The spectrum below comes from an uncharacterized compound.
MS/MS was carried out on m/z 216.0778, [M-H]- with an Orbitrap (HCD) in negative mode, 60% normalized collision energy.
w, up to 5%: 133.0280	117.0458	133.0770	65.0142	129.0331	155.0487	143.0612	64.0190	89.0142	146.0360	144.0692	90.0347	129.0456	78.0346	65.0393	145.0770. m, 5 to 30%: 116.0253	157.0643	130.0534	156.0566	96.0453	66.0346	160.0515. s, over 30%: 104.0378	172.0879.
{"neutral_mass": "217.0851", "precursor_ion": "C11H10N3O2-", "neutral_losses": "CO2 (carbon dioxide) to 172.0879", "formula": "C11H11N3O2", "rdbe": "8", "smiles": "Cn1ncc2c(C(=O)O)cc(C3CC3)nc21"}
